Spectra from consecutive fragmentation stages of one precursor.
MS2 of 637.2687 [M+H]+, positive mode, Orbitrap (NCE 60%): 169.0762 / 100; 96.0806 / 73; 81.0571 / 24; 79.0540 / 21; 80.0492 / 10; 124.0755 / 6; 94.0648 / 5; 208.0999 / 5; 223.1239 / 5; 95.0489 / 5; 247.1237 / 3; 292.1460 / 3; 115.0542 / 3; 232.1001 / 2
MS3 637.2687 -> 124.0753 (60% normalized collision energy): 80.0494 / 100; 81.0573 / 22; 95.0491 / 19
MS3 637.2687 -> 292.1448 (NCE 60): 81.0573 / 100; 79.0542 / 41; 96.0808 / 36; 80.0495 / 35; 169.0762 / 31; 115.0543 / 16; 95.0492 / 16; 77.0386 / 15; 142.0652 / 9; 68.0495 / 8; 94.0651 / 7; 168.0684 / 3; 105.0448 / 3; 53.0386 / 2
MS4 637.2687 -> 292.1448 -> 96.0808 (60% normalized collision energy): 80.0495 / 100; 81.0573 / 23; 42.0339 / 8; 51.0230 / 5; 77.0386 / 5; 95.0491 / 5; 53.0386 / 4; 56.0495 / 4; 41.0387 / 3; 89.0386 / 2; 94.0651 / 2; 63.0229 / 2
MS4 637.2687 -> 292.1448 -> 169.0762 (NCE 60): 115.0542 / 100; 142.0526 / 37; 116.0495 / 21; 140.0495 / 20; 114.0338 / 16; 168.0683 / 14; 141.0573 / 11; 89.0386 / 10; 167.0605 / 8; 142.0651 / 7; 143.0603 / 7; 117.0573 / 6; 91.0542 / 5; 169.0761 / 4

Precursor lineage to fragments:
C32H36F3N8OS+ -(C25H26F3N7S)-> C7H10NO+
C32H36F3N8OS+ -(C14H18F3N5S)-> C18H18N3O+ -(C12H8N2O)-> C6H10N+
C32H36F3N8OS+ -(C14H18F3N5S)-> C18H18N3O+ -(C7H9NO)-> C11H9N2+
Which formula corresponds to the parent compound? C32H35F3N8OS
Which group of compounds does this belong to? Organoheterocyclic compounds > Indoles and derivatives > N-alkylindoles
Give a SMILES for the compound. C1C2(Cn3c(C#N)cc4c(C)c(CN5CCC(Nc6nc(NC)nc7sc(CC(F)(F)F)cc67)CC5)ccc43)CC1(NC=O)C2
